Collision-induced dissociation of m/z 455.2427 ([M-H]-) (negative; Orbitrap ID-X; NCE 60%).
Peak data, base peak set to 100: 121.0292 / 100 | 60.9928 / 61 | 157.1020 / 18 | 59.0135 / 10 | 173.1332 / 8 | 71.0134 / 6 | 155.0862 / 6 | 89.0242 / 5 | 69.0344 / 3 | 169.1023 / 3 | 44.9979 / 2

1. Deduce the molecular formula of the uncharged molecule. C27H36O6
2. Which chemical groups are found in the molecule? carboxylic acid, ester, alcohol, benzene ring
3. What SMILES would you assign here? C=C1C(O)C(OC(=O)c2ccccc2)C2C(C)(C(=O)O)CCCC2(C)C1CCC(C)=CCO
